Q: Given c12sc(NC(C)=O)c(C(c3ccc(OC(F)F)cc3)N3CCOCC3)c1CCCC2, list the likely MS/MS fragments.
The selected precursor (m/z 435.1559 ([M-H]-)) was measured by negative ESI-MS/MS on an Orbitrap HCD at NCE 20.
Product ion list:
strong (>30%): 435.1544
medium (5-30%): 349.0932
weak (<5%): 41.9980 213.0328 214.0351
